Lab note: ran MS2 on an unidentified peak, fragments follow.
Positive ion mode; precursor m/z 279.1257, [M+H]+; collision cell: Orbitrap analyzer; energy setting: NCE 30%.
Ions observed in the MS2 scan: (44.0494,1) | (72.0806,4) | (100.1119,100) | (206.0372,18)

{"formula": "C15H19ClN2O", "smiles": "CCN(CC)CCOc1ccc(Cl)c2cccnc12"}
